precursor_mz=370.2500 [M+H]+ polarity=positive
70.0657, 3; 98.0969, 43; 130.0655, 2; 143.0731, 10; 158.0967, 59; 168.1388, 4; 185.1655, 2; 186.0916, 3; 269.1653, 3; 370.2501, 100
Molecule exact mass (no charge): 369.2416. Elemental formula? C22H31N3O2. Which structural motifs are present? amide, tertiary amine, benzene ring, indole, piperidine. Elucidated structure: CCc1cccc2c(CC(=O)NC3CCN(CC4CCOC4)CC3)c[nH]c12. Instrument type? Bruker timsTOF Pro 2. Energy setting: 20/40/60 eV combined. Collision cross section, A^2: 197.0.
